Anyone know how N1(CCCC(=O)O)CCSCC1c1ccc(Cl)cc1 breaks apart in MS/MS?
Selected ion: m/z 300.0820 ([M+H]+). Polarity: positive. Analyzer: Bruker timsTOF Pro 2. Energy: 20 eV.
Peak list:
strong (>30%): 162.0590 [C6H12NO2S+] 300.0823 [C14H19ClNO2S+]
medium (5-30%): 168.9882 [C8H6ClS+] 197.0195 [C10H10ClS+]
weak (<5%): 98.0604 [C5H8NO+] 116.0713 [C5H10NO2+] 144.0478 [C6H10NOS+]
Collision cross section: 163.2
